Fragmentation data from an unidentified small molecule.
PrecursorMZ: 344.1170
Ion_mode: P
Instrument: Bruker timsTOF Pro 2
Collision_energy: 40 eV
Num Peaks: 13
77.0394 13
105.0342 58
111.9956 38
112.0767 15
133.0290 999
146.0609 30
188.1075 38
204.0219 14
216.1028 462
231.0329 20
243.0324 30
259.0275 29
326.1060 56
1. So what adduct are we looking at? [M+H]+
2. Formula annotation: C18H18ClN3O2
3. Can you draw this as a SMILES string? O=C(Nc1ncccc1Cl)c1cccc(C(=O)N2CCCCC2)c1
